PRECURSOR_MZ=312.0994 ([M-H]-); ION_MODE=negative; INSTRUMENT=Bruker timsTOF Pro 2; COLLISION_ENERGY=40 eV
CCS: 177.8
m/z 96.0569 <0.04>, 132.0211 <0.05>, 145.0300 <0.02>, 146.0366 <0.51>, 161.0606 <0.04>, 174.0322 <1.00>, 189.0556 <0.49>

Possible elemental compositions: C16H15N3O4 (+1.3 ppm), C13H16FN3O5 (-2.3 ppm), C14H20NO5P (-3.9 ppm), C16H15F4NO (-7.3 ppm), C12H21ClFNO5 (-8.2 ppm); 45 CHNOPSFCl formulas within 10 ppm. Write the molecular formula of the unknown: C16H15N3O4. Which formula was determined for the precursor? C16H14N3O4-. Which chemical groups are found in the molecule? amide; methoxy; benzene ring; pyrazole. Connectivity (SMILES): N(Cc1cc[nH]n1)C(=O)Cc1cc(=O)oc2cc(OC)ccc12. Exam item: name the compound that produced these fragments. 2-(7-methoxy-2-oxo-2H-chromen-4-yl)-N-[(1H-pyrazol-3-yl)methyl]acetamide.
